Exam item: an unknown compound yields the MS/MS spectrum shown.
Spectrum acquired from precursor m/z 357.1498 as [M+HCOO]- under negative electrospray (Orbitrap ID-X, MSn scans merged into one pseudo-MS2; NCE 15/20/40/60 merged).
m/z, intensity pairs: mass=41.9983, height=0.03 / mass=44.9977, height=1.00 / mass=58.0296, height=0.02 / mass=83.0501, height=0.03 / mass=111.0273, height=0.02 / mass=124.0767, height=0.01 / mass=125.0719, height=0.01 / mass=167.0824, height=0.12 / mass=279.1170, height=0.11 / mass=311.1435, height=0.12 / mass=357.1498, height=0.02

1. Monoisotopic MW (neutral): 312.1508
2. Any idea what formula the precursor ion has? C16H25N2O5S-
3. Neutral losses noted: CH2O2 (formic acid from the adduct) to 311.1435
4. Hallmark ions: 41.9983 = cyanate
5. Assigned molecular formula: C15H24N2O3S
6. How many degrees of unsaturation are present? 5
7. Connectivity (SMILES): C1CSCCC1(CNC(=O)CCc1c(C)noc1C)OC
